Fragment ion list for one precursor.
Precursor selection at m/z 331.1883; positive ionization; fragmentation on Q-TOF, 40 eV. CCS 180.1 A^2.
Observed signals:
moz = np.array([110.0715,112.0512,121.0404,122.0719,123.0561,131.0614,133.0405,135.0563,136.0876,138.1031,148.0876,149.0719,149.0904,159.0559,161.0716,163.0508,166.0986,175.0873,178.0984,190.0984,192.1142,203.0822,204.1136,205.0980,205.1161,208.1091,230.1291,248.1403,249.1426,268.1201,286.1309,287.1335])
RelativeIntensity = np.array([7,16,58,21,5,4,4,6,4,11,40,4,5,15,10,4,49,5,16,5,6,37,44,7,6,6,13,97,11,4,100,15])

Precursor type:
[M+H]+
Monoisotopic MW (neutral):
330.1804
What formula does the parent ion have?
C16H23N6O2+
What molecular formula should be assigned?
C16H22N6O2
Key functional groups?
amide; aniline nitrogen; pyridine
Top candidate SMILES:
Cc1n[nH]c(C2CCC(CNc3ccc(C(=O)N(C)C)cn3)O2)n1
Assigned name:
N,N-dimethyl-6-({[(2R,5S)-5-(3-methyl-1H-1,2,4-triazol-5-yl)oxolan-2-yl]methyl}amino)pyridine-3-carboxamide
